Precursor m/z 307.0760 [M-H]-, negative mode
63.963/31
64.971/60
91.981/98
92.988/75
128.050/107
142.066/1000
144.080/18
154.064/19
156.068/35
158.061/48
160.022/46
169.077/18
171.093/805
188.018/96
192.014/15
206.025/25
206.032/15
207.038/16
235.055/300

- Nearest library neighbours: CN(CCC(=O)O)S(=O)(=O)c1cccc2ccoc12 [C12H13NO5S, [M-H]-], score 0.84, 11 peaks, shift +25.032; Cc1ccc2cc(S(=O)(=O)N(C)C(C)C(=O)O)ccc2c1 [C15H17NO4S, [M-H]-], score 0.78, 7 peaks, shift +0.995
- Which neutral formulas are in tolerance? C14H16N2O4S (+0.6 ppm), C9H14ClF5N4 (+1.8 ppm), C9H16F4N2O3S (+4.9 ppm), C13H21ClO4S (-5.3 ppm); 64 CHNOPSFCl formulas within 10 ppm
- Give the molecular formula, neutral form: C14H16N2O4S
- What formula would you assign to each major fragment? 235.055 C11H11N2O2S-; 142.066 C10H8N-; 128.050 C9H6N-
- Exam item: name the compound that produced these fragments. 3-(N-methyl-7-methylquinoline-8-sulfonamido)propanoic acid
- Annotation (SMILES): Cc1ccc2cccnc2c1S(=O)(=O)N(C)CCC(=O)O
- Instrument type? Bruker timsTOF Pro 2
- Energy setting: 40 eV
- CCS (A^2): 166.9
